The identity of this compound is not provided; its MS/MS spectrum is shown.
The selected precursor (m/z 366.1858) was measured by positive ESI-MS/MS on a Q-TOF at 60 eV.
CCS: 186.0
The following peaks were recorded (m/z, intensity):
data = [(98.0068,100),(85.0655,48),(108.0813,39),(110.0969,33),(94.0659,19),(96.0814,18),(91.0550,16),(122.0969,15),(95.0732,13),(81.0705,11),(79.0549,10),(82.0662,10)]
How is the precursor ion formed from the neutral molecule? [M+H]+. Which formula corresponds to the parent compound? C18H27N3O3S. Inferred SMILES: O=C(COCC1CCCO1)N(Cc1nccs1)C1CC12CCNCC2. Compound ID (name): N-{6-azaspiro[2.5]octan-1-yl}-2-[(oxolan-2-yl)methoxy]-N-[(1,3-thiazol-2-yl)methyl]acetamide.
